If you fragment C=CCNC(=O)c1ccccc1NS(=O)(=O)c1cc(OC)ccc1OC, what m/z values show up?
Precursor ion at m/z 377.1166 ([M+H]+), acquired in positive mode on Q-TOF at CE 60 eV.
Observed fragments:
212.071 75
210.056 49
198.056 100
196.077 44
184.076 52
183.068 60
120.045 65 C7H6NO+
77.039 37 C6H5+
Collision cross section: 183.1
